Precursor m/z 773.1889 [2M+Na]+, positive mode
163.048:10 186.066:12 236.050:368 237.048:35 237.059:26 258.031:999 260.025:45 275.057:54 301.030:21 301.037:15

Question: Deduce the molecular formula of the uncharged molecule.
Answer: C16H17N5O4S
Question: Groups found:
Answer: amide, imide, urea, thioether, furan
Question: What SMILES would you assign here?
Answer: Cc1occc1-c1nnc(SCC(=O)NC(=O)NCc2ccco2)n1C
Question: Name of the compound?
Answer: 1-[(furan-2-yl)methyl]-3-(2-{[4-methyl-5-(2-methylfuran-3-yl)-4H-1,2,4-triazol-3-yl]sulfanyl}acetyl)urea
Question: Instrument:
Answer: Bruker timsTOF Pro 2
Question: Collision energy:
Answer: 60 eV
Question: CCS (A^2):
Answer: 258.2
